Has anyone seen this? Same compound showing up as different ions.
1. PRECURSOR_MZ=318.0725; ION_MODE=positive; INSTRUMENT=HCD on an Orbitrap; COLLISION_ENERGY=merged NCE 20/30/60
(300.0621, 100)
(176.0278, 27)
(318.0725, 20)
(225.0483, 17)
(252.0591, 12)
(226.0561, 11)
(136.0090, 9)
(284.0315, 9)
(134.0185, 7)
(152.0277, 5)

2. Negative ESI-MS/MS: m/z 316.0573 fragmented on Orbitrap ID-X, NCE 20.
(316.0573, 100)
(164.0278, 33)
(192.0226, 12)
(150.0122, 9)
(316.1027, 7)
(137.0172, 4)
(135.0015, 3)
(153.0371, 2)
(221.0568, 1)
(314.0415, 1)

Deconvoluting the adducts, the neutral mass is 317.0652 from 318.0725 as [M+H]+, 317.0646 from 316.0573 as [M-H]-.
Top-ranked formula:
C15H15N3OS2
Which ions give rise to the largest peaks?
from the [M-H]- precursor, 192.0226 C8H6N3OS-, 164.0278 C7H6N3S-, 150.0122 C6H4N3S-, 137.0172 C6H5N2S-, 135.0015 C6H3N2S-
In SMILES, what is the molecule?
n1cnc2ccsc2c1NCC(O)c1ccc(SC)cc1
